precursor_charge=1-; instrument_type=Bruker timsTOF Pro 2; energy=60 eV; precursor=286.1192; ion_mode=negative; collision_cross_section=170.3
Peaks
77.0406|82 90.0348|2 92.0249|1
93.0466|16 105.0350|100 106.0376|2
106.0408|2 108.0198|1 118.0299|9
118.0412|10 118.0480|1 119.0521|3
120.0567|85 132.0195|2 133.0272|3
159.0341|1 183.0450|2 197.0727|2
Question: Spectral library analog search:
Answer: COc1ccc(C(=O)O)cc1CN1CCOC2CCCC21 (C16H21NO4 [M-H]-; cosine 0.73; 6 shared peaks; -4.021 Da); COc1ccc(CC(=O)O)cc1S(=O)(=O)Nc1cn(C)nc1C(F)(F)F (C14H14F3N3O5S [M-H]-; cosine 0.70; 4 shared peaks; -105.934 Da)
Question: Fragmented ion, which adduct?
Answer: [M-H]-
Question: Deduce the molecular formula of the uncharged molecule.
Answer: C15H17N3O3
Question: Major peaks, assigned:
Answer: 120.0567 C6H6N3-; 105.0350 C7H5O-; 77.0406 C6H5-
Question: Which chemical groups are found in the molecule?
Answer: amide; phenol; methoxy; benzene ring; pyrazole
Question: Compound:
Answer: 2-(4-hydroxyphenyl)-2-methoxy-1-{1H,4H,5H,6H,7H-pyrazolo[4,3-c]pyridin-5-yl}ethan-1-one
Question: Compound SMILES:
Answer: C1Cc2[nH]ncc2CN1C(=O)C(OC)c1ccc(O)cc1
